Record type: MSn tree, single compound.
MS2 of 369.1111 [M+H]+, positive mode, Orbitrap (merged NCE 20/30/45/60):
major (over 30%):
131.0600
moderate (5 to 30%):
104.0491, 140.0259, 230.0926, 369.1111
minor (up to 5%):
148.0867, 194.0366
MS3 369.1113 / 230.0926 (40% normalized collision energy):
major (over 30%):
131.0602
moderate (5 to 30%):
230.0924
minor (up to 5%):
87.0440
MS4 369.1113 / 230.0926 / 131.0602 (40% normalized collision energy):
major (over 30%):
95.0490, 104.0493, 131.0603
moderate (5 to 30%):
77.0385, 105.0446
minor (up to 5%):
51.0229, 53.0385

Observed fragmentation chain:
C19H18ClN4O2+, minus C7H6ClN gives C12H12N3O2+, minus C4H5NO2 gives C8H7N2+
FORMULA: C19H17ClN4O2
SMILES: O=C(NCc1nc2ccccc2[nH]1)C1CC(=O)N(c2ccc(Cl)cc2)C1
